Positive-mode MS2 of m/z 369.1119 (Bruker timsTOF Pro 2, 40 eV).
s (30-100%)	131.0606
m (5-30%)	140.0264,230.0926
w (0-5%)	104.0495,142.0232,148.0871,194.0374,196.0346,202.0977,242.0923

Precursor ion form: [M+H]+. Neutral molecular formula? C19H17ClN4O2. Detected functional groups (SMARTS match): amide, lactam, benzene ring, imidazole, aryl chloride. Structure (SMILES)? c1ccc2[nH]c(CNC(=O)C3CC(=O)N(c4ccc(Cl)cc4)C3)nc2c1. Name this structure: N-[(1H-1,3-benzodiazol-2-yl)methyl]-1-(4-chlorophenyl)-5-oxopyrrolidine-3-carboxamide.
